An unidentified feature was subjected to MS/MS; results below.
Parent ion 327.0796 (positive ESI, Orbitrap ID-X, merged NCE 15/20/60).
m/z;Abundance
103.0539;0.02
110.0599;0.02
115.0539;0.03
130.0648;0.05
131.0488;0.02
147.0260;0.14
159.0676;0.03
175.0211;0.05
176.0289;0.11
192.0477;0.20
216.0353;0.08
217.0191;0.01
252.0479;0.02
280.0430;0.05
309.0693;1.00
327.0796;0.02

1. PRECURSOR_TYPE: [M+H]+
2. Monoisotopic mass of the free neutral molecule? 326.0725
3. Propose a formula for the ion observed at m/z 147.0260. C9H7S+
4. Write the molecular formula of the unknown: C17H14N2O3S
5. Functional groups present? alcohol; aniline nitrogen; benzene ring; furan; thiophene
6. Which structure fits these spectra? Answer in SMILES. OC(CNc1nc2ccccc2o1)c1ccc(-c2ccco2)s1
